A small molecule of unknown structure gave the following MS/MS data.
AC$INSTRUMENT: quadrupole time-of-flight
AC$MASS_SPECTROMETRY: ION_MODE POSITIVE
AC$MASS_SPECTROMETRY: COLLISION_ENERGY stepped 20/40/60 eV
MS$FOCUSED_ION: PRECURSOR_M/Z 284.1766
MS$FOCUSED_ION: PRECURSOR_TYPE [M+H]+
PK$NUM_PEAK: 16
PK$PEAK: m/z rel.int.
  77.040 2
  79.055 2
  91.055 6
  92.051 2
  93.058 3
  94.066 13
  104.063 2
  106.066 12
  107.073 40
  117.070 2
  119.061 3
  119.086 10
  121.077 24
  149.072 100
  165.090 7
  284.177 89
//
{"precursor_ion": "C17H22N3O+", "formula": "C17H21N3O", "rdbe": "9", "smiles": "CCc1ccc(CNC(=O)NCc2ccncc2C)cc1", "name": "3-[(4-ethylphenyl)methyl]-1-[(3-methylpyridin-4-yl)methyl]urea"}
